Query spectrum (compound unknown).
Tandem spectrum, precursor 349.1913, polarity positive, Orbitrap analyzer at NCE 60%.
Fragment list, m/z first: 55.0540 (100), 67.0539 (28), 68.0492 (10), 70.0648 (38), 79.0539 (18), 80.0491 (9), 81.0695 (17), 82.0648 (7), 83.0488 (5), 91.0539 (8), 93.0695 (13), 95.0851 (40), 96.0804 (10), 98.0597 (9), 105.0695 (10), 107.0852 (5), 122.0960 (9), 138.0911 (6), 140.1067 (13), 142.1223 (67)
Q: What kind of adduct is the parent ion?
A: [M+H]+
Q: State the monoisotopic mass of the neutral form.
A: 348.1849
Q: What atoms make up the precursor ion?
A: C19H26FN2O3+
Q: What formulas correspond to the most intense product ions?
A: 142.1223 C8H16NO+, 95.0851 C7H11+, 70.0648 C4H8N+, 67.0539 C5H7+, 55.0540 C4H7+
Q: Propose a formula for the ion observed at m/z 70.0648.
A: C4H8N+
Q: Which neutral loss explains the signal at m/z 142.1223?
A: C11H10FNO2
Q: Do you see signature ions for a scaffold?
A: 70.0648 = pyrrolinium (proline/pyrrolidine immonium)
Q: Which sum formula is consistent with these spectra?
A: C19H25FN2O3
Q: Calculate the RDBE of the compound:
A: 8
Q: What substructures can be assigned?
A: urea, benzene ring, pyrrolidine, aryl fluoride
Q: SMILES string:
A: O=C(Nc1cc(F)ccc1OCC1CC1)N1CCC(C2CCOC2)C1
